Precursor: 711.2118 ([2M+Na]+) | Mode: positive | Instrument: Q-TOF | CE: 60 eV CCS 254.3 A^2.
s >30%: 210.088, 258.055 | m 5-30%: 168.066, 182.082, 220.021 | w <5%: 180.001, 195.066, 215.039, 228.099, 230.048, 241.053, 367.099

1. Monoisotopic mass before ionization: 344.1107
2. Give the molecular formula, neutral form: C17H17FN4OS
3. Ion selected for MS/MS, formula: C34H34F2N8NaO2S2+
